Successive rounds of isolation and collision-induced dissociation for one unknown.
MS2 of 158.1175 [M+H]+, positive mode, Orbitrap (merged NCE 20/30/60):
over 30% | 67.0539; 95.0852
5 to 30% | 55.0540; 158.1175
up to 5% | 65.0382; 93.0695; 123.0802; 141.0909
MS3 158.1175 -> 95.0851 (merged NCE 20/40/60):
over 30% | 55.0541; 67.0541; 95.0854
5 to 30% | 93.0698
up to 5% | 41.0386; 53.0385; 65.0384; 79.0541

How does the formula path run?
C8H16NO2+ -(CH5NO2)-> C7H11+
Which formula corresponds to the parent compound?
C8H15NO2
Class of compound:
Organic acids and derivatives > Carboxylic acids and derivatives > Amino acids, peptides, and analogues
Q: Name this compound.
tranexamic acid
Can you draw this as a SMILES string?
NCC1CCC(C(=O)O)CC1
